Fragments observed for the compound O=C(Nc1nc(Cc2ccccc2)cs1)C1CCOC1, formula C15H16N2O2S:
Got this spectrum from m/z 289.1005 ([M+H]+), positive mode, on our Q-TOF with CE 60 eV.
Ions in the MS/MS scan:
69.0449 → 72; 70.9950 → 381
86.0059 → 155; 91.0544 → 266
98.0065 → 35; 113.0171 → 999
125.0172 → 205; 138.9963 → 70
